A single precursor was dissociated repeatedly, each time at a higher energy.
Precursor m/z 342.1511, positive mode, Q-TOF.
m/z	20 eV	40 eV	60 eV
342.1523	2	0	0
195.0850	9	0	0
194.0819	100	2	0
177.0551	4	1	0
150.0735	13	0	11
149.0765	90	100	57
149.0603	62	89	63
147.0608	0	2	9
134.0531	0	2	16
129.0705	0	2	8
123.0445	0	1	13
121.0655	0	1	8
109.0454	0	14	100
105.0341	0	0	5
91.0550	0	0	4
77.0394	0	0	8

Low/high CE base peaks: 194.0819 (C10H12NO3+) / 109.0454 (C7H6F+).
Question: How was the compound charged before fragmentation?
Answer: [M+H]+
Question: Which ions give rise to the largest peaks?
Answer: 194.0819 C10H12NO3+; 150.0735 C9H9FN+; 149.0765 C10H10F+; 134.0531 C9H7F+; 123.0445 C7H7O2+; 109.0454 C7H6F+
Question: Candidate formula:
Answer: C20H20FNO3
Question: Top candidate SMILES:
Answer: O=C(Cc1ccc2c(c1)OCCO2)NC1CCCc2cc(F)ccc21
